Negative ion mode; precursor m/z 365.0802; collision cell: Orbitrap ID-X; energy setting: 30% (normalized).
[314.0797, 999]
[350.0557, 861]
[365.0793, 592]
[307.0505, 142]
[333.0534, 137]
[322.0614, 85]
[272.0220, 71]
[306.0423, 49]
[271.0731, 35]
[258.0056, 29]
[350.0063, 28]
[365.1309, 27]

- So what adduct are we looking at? [M-H]-
- Molecular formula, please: C19H15ClN4O2
- State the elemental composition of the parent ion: C19H14ClN4O2-
- Assign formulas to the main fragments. 350.0557 C18H11ClN4O2-; 333.0534 C18H10ClN4O-; 314.0797 C18H10N4O2-
- Write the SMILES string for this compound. COc1c(Cl)cc2c([nH]c3cnccc32)c1NC(=O)c1cccnc1C
